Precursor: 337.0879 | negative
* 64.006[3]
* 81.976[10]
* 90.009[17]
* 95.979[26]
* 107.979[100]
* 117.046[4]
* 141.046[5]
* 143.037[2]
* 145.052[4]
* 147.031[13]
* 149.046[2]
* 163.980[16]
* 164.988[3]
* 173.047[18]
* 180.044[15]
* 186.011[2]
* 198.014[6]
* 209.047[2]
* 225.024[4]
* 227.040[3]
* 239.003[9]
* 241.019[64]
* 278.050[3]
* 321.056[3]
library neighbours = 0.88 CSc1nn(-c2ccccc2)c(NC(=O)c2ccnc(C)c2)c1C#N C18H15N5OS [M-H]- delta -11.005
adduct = [M-H]-
candidate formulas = C16H20ClN2O2P (+0.2 ppm), C16H14N6OS (+0.6 ppm), C14H24FO2PS2 (+3.7 ppm), C13H20F2N2O2S2 (+5.2 ppm); 93 CHNOPSFCl formulas within 10 ppm
formula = C16H14N6OS
rdbe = 13
smiles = CSc1nn(-c2ccccc2)c(NC(=O)c2ccnn2C)c1C#N
instrument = Bruker timsTOF Pro 2
collision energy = 60 eV
ccs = 181.1
